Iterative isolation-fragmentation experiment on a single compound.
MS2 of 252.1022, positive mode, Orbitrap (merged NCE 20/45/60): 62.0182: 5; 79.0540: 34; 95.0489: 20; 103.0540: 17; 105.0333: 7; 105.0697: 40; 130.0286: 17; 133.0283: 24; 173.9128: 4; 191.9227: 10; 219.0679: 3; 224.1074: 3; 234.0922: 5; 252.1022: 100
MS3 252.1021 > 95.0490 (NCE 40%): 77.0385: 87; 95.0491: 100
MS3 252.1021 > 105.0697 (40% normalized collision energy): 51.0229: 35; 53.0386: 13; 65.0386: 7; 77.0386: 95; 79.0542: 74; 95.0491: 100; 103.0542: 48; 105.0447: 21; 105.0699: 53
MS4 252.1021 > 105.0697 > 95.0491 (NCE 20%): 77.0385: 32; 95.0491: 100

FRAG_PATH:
C16H14NO2+ -(C10H7NO)-> C6H7O+
C16H14NO2+ -(C8H5NO2)-> C8H9+
1. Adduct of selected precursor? [M+H-H2O]+
2. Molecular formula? C16H15NO3
3. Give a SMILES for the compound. Cc1cccc(C)c1NC(=O)c1ccccc1C(=O)O
4. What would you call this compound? Ftaxilide
